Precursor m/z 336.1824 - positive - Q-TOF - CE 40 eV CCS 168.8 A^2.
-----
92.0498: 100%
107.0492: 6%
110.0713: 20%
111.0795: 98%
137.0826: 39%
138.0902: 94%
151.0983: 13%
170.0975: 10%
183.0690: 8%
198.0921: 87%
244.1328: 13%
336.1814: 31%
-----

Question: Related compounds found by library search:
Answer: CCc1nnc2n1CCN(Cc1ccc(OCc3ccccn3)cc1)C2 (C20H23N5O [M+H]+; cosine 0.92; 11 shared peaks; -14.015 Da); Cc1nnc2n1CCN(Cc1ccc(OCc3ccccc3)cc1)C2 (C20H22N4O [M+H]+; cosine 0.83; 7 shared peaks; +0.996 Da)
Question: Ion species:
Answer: [M+H]+
Question: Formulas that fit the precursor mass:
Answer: C16H30FNOS2 (-0.5 ppm), C19H21N5O (+1.5 ppm), C15H26FNO6 (+2.1 ppm), C13H25F4NO4 (+9.4 ppm); 28 CHNOPSFCl formulas within 10 ppm
Question: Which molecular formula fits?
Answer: C19H21N5O
Question: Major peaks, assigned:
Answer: 198.0921 C13H12NO+; 137.0826 C6H9N4+; 92.0498 C6H6N+
Question: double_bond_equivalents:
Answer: 12
Question: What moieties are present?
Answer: tertiary amine, benzene ring, pyridine
Question: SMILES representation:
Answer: Cc1nnc2n1CCN(Cc1ccc(OCc3ccccn3)cc1)C2
